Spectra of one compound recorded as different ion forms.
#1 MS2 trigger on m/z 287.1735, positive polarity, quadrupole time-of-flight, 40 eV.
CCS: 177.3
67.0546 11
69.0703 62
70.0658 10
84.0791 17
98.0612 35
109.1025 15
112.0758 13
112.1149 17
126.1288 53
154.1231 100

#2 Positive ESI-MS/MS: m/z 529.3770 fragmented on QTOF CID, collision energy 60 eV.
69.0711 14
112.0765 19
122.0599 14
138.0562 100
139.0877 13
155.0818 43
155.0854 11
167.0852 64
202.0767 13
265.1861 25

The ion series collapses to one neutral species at 264.1843 from 287.1735 as [M+Na]+, 264.1849 from 529.3770 as [2M+H]+.
- Elemental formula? C15H24N2O2
- Fragment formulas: from the [2M+H]+ precursor, 155.0818 C7H11N2O2+, 138.0562 C7H8NO2+, 122.0599 C7H8NO+, 112.0765 C6H10NO+, 69.0711 C5H9+
- Output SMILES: CCC1CCCCCN1C(=O)c1cc(C(C)C)on1
